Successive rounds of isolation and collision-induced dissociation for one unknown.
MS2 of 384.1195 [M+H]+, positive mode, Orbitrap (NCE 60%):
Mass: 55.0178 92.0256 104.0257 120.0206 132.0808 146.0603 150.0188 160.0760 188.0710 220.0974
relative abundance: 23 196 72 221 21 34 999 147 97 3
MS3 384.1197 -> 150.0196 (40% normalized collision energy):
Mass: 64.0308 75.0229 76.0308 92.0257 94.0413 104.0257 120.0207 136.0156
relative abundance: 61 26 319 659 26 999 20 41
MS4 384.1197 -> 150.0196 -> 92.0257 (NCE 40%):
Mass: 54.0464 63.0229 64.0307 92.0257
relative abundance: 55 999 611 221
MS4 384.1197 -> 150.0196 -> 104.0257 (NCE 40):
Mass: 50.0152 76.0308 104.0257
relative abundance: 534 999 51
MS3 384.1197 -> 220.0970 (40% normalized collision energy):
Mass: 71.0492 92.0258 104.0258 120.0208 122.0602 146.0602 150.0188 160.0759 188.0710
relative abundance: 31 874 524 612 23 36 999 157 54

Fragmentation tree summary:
C19H18N3O6+ -(C12H14N2O3)-> C7H4NO3+ -(CNO2)-> C6H4O+
C19H18N3O6+ -(C12H14N2O3)-> C7H4NO3+ -(NO2)-> C7H4O+
C19H18N3O6+ -(C7H4N2O3)-> C12H14NO3+
Question: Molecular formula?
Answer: C19H17N3O6
Question: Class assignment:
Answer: Benzene and substituted derivatives / Benzoic acids and derivatives
Question: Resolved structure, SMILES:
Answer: O=C(O)c1ccccc1NC(=O)C1CCCN1C(=O)c1ccc([N+](=O)[O-])cc1
